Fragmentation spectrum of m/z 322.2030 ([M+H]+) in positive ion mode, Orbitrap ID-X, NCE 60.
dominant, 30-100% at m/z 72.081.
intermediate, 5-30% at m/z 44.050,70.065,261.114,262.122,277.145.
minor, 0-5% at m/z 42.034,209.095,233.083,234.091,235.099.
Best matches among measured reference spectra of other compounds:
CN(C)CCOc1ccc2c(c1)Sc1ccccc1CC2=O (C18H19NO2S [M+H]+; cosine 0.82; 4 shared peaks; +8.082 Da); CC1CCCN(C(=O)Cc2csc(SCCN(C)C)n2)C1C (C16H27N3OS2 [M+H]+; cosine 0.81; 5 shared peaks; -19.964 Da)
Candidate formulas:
C16H32FNS2 (-0.9 ppm), C19H23N5 (+1.2 ppm), C11H24F5N5 (+1.7 ppm), C15H28FNO5 (+1.8 ppm), C11H27N7O2S (+3.2 ppm); 7 CHNOPSFCl formulas within 5 ppm
Assigned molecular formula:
C19H23N5
Losses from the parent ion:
C2H7N (dimethylamine or ethylamine) to 277.145
SMILES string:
CC(C)c1cc(NCCN(C)C)n2c(nc3ccccc32)c1C#N
